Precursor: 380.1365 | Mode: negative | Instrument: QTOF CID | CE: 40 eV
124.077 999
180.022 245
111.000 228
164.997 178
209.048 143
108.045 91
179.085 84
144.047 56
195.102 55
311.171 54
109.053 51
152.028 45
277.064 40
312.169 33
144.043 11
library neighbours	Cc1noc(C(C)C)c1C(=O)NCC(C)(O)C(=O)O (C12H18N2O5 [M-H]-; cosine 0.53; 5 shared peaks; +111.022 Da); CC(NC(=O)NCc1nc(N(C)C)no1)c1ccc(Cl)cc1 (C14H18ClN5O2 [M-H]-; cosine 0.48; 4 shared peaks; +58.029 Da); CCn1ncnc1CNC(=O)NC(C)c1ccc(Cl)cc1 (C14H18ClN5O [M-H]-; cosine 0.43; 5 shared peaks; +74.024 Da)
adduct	[M+HCOO]-
candidate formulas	C15H18FN5O3 (-3.2 ppm), C17H22ClN3O2 (-5.2 ppm), C10H24ClF2N5OS (+7.4 ppm), C18H22FNO2S (+8.3 ppm); 46 CHNOPSFCl formulas within 10 ppm
formula	C17H22ClN3O2
fragments	209.048 C10H10ClN2O-; 180.022 C9H7ClNO-; 124.077 C7H10NO-; 111.000 C6H4Cl-; 108.045 C6H6NO-
rdbe	8
smiles	CC(NC(=O)NCc1nc(C(C)(C)C)co1)c1ccc(Cl)cc1
